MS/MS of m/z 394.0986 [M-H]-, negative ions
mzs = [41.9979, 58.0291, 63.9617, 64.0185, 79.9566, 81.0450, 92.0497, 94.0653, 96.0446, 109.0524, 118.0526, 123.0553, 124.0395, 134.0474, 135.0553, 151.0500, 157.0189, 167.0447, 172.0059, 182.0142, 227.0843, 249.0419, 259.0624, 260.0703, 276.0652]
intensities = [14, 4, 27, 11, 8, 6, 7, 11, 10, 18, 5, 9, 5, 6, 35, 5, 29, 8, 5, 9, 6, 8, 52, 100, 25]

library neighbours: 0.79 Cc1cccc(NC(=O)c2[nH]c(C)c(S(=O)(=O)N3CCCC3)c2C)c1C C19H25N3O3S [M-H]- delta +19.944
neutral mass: 395.1070
formula: C18H22ClN3O3S
diagnostic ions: 41.9979 = cyanate
groups: amide; sulfonamide; benzene ring; pyrrolidine; aryl chloride
smiles: Cc1[nH]c(C(=O)NCc2ccccc2Cl)c(C)c1S(=O)(=O)N1CCCC1
name: N-[(2-CHLOROPHENYL)METHYL]-3,5-DIMETHYL-4-(PYRROLIDINE-1-SULFONYL)-1H-PYRROLE-2-CARBOXAMIDE
instrument: Orbitrap ID-X
collision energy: NCE 60
